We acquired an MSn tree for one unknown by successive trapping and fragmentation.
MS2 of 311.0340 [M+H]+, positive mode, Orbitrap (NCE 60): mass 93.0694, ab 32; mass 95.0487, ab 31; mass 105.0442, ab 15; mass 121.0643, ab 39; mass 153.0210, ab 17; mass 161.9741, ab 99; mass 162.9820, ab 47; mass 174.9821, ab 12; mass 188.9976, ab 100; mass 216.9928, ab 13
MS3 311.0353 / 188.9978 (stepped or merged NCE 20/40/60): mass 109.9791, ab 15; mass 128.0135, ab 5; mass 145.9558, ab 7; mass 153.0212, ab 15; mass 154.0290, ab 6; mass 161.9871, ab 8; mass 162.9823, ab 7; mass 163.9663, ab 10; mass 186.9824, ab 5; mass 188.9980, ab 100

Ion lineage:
C14H13Cl2N2O2+, minus C7H6O2 gives C7H7Cl2N2+
{"formula": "C14H12Cl2N2O2", "smiles": "CC(Oc1ccccc1)C(=O)Nc1ncc(Cl)cc1Cl"}
